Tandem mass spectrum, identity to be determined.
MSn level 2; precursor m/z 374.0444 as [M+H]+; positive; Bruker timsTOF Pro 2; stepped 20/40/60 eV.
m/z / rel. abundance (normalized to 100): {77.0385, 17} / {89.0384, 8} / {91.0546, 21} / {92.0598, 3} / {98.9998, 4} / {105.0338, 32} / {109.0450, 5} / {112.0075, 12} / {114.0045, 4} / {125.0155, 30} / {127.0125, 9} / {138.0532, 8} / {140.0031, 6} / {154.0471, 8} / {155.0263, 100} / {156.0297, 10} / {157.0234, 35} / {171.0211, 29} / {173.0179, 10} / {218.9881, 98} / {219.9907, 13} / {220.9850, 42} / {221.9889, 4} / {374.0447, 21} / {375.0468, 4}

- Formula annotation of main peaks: 218.9881 C8H8ClO3S+; 155.0263 C8H8ClO+; 138.0532 C5H7F3N+; 125.0155 C7H6Cl+; 105.0338 C7H5O+; 91.0546 C7H7+; 89.0384 C7H5+; 77.0385 C6H5+
- Neutral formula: C13H15ClF3NO4S
- Calculate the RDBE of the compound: 5
- Molecular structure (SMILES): COc1cc(C)c(S(=O)(=O)N2CCC(O)(C(F)(F)F)C2)cc1Cl
- Compound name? 1-(5-chloro-4-methoxy-2-methylbenzenesulfonyl)-3-(trifluoromethyl)pyrrolidin-3-ol
